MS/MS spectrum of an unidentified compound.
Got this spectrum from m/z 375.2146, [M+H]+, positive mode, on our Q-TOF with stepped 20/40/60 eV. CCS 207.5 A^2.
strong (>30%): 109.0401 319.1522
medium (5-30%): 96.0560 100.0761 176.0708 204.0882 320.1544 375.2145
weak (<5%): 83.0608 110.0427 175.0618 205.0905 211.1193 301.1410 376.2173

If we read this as [M+H]+, the neutral should be 375.2146 - 1.0073 = 374.2073 Da.
56 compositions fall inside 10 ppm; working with C18H26N6O3 (+1.8 ppm; RDBE 9).
Annotated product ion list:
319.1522 C14H19N6O3+, loss of butene (C4H8)
211.1193 C9H15N4O2+, loss of C9H12N2O
204.0882 C9H10N5O+, loss of C9H17NO2
109.0401 C5H5N2O+, loss of C13H22N4O2
100.0761 C5H10NO+, loss of C13H17N5O2; methylene-morpholinium
96.0560 C4H6N3+, loss of C14H21N3O3
Annotation: C1CN(C(=O)Cn2cc(NC(=O)c3cn(C(C)(C)C)nc3C)cn2)CCO1, C18H26N6O3
A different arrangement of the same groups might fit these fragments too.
